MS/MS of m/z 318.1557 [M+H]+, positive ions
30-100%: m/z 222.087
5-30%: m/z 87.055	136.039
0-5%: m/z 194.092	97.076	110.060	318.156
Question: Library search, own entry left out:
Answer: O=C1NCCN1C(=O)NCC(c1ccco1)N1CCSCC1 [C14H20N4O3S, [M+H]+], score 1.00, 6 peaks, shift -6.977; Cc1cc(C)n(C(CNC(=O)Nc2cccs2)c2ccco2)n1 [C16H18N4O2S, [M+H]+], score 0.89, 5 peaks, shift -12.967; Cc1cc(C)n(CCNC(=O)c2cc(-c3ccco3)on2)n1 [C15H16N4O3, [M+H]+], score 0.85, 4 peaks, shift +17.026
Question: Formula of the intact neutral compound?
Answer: C15H19N5O3
Question: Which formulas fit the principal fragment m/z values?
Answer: 222.087 C10H12N3O3+, 194.092 C9H12N3O2+, 136.039 C7H6NO2+, 97.076 C5H9N2+, 87.055 C3H7N2O+
Question: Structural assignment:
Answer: Cc1cc(C)n(C(CNC(=O)N2CCNC2=O)c2ccco2)n1
Question: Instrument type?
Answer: Orbitrap ID-X
Question: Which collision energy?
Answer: 20% (normalized)
